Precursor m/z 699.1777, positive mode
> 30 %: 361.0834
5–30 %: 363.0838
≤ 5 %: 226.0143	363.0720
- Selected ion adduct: [2M+Na]+
- Neutral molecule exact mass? 338.0936
- Determine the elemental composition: C15H18N2O5S
- SMILES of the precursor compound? CCN(c1ccc(O)cc1)S(=O)(=O)c1cc(C(=O)OC)n(C)c1
- Instrument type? Bruker timsTOF Pro 2
- Collision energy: 40 eV
- CCS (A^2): 256.4
